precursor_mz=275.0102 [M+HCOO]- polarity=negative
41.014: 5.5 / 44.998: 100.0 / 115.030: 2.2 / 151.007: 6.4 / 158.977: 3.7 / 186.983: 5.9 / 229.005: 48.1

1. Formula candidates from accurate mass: C6H4ClFN6O (+0.4 ppm), C6H12ClFN2S2 (+2.4 ppm), C8H8Cl2N4 (-2.6 ppm); 12 CHNOPSFCl formulas within 5 ppm
2. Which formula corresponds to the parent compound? C8H8Cl2N4
3. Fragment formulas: 229.005 C8H7Cl2N4-; 41.014 CHN2-
4. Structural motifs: guanidine, benzene ring, aryl chloride
5. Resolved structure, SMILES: NC(N)=NN=Cc1cccc(Cl)c1Cl
6. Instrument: Orbitrap ID-X, MSn scans merged into one pseudo-MS2
7. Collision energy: NCE 15/20/40/60 merged
